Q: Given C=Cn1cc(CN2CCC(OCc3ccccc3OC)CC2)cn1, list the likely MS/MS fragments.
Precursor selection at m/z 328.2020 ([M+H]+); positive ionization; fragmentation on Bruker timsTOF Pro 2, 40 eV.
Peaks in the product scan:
m/z       intensità assegnazione
=============================
80.0494   4         C5H6N+
81.0451   5         C4H5N2+
91.0541   9         C7H7+
107.0606  100       C6H7N2+
121.0651  9         C8H9O+
